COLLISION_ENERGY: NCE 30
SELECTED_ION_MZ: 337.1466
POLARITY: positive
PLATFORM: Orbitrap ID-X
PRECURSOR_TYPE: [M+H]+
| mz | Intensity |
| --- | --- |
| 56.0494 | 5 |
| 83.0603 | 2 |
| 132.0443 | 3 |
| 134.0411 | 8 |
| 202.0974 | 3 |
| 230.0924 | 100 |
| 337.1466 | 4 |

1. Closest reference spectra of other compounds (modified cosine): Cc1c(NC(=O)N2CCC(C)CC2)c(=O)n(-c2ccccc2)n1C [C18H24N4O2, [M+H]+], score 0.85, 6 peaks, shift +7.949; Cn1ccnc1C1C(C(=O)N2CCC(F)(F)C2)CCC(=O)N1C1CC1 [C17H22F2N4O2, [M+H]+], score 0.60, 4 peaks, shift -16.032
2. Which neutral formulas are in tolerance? C16H18F2N4O2 (-1.4 ppm), C11H18F6N4O (+2.5 ppm), C19H25FS2 (+3.4 ppm), C15H25FO5S (-4.0 ppm); 30 CHNOPSFCl formulas within 5 ppm
3. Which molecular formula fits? C16H18F2N4O2
4. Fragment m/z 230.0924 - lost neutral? C4H7F2N
5. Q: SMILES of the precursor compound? Cc1c(NC(=O)N2CCC(F)(F)C2)c(=O)n(-c2ccccc2)n1C
